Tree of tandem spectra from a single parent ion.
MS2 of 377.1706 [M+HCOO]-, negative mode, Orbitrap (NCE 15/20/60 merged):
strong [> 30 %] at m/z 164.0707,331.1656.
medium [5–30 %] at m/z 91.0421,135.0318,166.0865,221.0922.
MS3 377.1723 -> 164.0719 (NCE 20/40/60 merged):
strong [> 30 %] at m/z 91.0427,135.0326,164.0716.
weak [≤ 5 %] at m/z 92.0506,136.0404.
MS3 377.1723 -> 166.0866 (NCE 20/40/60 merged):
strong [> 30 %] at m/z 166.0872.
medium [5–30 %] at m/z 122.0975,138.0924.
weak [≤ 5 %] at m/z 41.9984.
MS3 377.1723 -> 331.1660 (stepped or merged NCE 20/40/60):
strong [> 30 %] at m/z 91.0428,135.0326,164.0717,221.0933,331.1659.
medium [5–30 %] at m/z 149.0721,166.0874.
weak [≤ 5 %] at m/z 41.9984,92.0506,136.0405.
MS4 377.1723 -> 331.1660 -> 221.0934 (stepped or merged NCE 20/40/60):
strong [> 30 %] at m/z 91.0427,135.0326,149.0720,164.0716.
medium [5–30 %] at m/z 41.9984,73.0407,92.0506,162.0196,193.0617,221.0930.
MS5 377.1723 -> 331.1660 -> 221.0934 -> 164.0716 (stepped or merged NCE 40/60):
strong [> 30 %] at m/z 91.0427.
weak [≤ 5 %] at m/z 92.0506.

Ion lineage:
C19H25N2O6- -(C10H15NO4)-> C9H10NO2-
C19H25N2O6- -(C10H13NO4)-> C9H12NO2-
C19H25N2O6- -(CH2O2)-> C18H23N2O4- -(C7H10O)-> C11H13N2O3- -(C2H3NO)-> C9H10NO2-
{"formula": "C18H24N2O4", "smiles": "CCOC(=O)c1cccc(NC(=O)CNC(=O)C2CCCCC2)c1"}
